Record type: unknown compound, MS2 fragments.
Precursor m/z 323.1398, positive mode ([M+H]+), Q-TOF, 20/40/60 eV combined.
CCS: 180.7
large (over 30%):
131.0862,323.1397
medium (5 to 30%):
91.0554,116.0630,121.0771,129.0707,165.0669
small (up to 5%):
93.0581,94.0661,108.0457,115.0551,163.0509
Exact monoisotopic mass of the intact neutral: 322.1317
Parent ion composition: C19H19N2O3+
Top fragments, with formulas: 165.0669 C8H9N2O2+; 131.0862 C10H11+; 129.0707 C10H9+; 121.0771 C7H9N2+; 116.0630 C9H8+; 115.0551 C9H7+; 108.0457 C6H6NO+; 91.0554 C7H7+
Give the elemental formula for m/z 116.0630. C9H8+
For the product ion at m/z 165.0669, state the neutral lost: C11H10O
Which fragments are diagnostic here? 91.0554 = benzyl/tropylium
Formula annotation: C19H18N2O3
double_bond_equivalents: 12
Present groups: amide; benzene ring
Canonical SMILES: C1Cc2ccccc2C(C(=O)Nc2ccc3c(c2)oc(=O)n3C)C1
